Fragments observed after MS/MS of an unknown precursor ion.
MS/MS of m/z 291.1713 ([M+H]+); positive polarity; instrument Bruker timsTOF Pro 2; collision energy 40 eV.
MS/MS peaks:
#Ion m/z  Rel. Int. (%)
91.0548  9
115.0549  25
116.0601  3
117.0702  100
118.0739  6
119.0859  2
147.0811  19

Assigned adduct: [M+H]+. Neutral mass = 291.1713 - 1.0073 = 290.1640 Da.
How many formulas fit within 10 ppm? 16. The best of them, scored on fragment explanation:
C16H22N2O3 +3.4 ppm, 98%
C14H19FN6 -5.2 ppm, 83%
C16H22F4 -6.0 ppm, 7%
C10H23N6O2P +6.9 ppm, 10%
C9H19FN8O2 +8.7 ppm, 22%
m/z 147.0811 -> C10H11O+ (from C16H22N2O3); no match within C14H19FN6.
Note: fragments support C16H22N2O3 best. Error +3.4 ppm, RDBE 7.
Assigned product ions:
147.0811 C10H11O+, loss of C6H12N2O2
117.0702 C9H9+, loss of C7H14N2O3
115.0549 C9H7+, loss of C7H16N2O3
91.0548 C7H7+, loss of C9H16N2O3; benzyl/tropylium
Record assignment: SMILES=CC1CN(Cc2cccc3c2CCOC3)CC(C(N)=O)O1; formula=C16H22N2O3
